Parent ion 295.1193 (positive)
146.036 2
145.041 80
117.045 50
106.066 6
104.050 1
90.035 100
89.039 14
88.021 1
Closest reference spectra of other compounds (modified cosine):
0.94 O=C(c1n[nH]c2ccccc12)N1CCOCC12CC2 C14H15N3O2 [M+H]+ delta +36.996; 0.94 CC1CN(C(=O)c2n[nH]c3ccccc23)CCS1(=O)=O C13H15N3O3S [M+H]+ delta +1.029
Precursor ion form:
[M+H]+
Monoisotopic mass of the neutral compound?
294.1117
Formula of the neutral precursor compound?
C16H14N4O2
Neutral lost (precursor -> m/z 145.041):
C8H10N2O
Please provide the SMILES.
NC(=O)Cc1ccc(NC(=O)c2n[nH]c3ccccc23)cc1
MS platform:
Bruker timsTOF Pro 2
Collision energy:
60 eV
Collision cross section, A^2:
163.7
